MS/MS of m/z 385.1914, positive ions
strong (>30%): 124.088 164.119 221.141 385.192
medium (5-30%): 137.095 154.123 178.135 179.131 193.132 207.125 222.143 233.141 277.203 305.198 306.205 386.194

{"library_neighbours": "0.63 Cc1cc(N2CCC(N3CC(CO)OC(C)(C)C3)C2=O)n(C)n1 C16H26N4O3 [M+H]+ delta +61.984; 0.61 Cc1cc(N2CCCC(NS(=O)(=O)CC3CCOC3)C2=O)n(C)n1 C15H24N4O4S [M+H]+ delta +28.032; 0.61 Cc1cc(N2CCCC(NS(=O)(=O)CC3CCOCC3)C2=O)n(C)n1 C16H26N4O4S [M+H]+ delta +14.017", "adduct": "[M+H]+", "neutral_mass": "384.1831", "candidate_formulas": "C17H28N4O4S (+2.6 ppm), C17H29ClN6S (-5.6 ppm), C14H30ClFN6OS (-8.6 ppm); 79 CHNOPSFCl formulas within 10 ppm", "formula": "C17H28N4O4S", "fragments": "221.141 C11H17N4O+; 164.119 C9H14N3+; 124.088 C6H10N3+", "smiles": "Cc1cc(N2CCCC(N(CCOCC3CC3)S(C)(=O)=O)C2=O)n(C)n1", "name": "N-[2-(cyclopropylmethoxy)ethyl]-N-[1-(1,3-dimethyl-1H-pyrazol-5-yl)-2-oxopiperidin-3-yl]methanesulfonamide", "instrument": "Bruker timsTOF Pro 2", "collision_energy": "40 eV", "ccs": "189.5"}
